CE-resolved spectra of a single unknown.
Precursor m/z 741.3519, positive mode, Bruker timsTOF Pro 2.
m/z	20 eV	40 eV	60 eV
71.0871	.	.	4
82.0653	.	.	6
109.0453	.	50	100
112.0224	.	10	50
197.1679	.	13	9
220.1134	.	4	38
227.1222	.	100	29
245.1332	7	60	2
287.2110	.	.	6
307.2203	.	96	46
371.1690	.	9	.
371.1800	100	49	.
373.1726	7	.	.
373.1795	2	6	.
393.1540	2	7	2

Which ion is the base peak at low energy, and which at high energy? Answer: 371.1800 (C18H28FN2O3S+) and 109.0453 (C7H6F+), respectively.
- Adduct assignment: [2M+H]+
- Can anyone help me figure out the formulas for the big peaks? 371.1800 C18H28FN2O3S+, 109.0453 C7H6F+
- What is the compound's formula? C18H27FN2O3S
- Best-matching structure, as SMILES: CC(C)C(C)NC(=O)C1CCN(S(=O)(=O)Cc2ccc(F)cc2)CC1
